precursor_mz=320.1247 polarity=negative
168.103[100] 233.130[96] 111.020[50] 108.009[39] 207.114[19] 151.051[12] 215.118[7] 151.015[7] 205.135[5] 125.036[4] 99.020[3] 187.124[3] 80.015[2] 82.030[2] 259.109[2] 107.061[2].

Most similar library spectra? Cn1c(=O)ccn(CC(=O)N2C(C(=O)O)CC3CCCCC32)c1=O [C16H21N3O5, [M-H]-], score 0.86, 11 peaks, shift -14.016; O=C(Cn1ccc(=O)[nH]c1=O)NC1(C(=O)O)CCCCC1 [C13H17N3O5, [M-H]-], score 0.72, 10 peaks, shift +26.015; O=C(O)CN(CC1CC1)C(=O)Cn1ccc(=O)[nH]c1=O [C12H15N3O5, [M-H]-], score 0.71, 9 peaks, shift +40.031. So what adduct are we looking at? [M-H]-. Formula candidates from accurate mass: C15H19N3O5 (-1.5 ppm), C8H22ClF2N7S (+1.8 ppm), C14H25FNO2PS (-2.5 ppm), C10H19F4N3O4 (+2.5 ppm), C18H18F3NO (-6.5 ppm); 41 CHNOPSFCl formulas within 10 ppm. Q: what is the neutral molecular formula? C15H19N3O5. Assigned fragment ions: 168.103 C9H14NO2-; 151.015 C6H3N2O3-; 125.036 C5H5N2O2-; 111.020 C4H3N2O2-; 108.009 C5H2NO2-. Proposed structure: N1(C(=O)Cn2ccc(=O)[nH]c2=O)C(C(=O)O)CC2CCCCC21. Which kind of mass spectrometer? Bruker timsTOF Pro 2. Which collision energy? 40 eV. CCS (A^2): 175.8.
